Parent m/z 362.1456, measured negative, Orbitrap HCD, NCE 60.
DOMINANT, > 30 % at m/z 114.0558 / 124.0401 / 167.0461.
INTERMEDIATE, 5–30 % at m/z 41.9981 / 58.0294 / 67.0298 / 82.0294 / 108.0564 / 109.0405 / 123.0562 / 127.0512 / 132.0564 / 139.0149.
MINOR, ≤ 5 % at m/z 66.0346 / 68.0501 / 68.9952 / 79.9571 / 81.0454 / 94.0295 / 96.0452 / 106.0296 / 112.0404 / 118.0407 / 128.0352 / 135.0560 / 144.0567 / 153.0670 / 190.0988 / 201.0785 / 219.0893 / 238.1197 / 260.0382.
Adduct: [M-H]-
Formula: C16H21N5O5
Class: Organic Polymers > Polypeptides
Name: Pglu-his-pro
Smiles: C1(=O)CCC(C(=O)NC(Cc2cnc[nH]2)C(=O)N2CCCC2C(=O)O)N1
